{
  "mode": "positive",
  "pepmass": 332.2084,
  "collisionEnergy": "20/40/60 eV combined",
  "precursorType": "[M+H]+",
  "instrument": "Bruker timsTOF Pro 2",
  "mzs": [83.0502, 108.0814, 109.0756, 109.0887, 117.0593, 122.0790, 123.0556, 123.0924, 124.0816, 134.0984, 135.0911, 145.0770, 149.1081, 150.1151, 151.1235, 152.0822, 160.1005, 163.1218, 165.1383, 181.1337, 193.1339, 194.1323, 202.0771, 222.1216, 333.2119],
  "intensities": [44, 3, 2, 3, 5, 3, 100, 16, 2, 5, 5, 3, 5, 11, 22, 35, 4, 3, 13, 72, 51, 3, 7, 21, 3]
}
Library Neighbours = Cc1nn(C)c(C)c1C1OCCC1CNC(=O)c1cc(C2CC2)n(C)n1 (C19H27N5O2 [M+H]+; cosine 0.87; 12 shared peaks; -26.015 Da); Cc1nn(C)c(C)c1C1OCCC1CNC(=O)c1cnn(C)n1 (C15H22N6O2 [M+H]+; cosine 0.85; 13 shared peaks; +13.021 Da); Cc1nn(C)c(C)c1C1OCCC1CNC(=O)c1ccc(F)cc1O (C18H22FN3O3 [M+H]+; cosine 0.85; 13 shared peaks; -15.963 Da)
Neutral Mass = 331.2008
Formula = C17H25N5O2
Precursor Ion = C17H26N5O2+
Fragments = 193.1339 C11H17N2O+; 181.1337 C10H17N2O+; 123.0556 C6H7N2O+
Rdbe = 8
Smiles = CCc1cc(C(=O)NCC2CCOC2c2c(C)nn(C)c2C)[nH]n1
